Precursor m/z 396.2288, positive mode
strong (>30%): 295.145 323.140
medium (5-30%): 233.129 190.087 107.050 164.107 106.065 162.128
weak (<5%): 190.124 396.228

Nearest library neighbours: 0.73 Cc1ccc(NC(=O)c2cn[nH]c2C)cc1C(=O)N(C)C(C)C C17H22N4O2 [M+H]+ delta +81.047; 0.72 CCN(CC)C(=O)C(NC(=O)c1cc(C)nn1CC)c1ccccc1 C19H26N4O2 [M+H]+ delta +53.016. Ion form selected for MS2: [M+H]+. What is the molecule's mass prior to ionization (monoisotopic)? 395.2209. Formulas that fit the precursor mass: C23H29N3O3 (+1.6 ppm), C18H35FNO5P (-5.5 ppm), C12H29N9O6 (-6.5 ppm), C16H34N3O6P (+7.6 ppm); 53 CHNOPSFCl formulas within 10 ppm. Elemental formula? C23H29N3O3. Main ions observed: 323.140 C19H19N2O3+, 295.145 C18H19N2O2+, 233.129 C13H17N2O2+, 190.087 C11H12NO2+, 164.107 C10H14NO+, 162.128 C11H16N+, 107.050 C7H7O+, 106.065 C7H8N+. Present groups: amide; phenol; urea; benzene ring. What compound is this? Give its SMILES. CCN(CC)C(=O)C(NC(=O)N(Cc1cccc(O)c1)C1CC1)c1ccccc1. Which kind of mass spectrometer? Bruker timsTOF Pro 2. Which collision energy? 20 eV. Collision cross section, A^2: 195.9.
